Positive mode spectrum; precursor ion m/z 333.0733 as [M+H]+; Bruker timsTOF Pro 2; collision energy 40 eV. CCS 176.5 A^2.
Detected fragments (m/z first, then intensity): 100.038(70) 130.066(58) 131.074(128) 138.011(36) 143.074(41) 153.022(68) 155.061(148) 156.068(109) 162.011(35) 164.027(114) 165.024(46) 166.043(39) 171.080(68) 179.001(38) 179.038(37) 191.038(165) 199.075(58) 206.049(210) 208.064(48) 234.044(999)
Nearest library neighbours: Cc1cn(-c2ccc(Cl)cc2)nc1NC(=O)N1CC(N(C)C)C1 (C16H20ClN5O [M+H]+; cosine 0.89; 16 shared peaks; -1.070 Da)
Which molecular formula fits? C13H12ClF3N4O
Annotate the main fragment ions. 234.044 C11H9ClN3O+; 208.064 C10H11ClN3+; 179.038 C9H8ClN2+; 100.038 C2H5F3N+
Translate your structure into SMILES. Cc1cn(-c2ccc(Cl)cc2)nc1NC(=O)NCC(F)(F)F
